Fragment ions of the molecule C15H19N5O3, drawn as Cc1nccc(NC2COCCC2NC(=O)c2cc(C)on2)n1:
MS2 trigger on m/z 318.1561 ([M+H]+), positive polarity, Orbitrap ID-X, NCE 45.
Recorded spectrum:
235.119 999
110.071 840
83.049 540
192.113 473
122.071 317
162.102 289
174.103 257
135.079 211
